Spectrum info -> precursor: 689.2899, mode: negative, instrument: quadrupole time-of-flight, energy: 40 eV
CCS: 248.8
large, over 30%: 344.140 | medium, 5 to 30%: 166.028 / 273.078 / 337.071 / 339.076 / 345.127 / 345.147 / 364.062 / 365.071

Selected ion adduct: [2M-H]-
Q: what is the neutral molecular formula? C18H20FN3O3
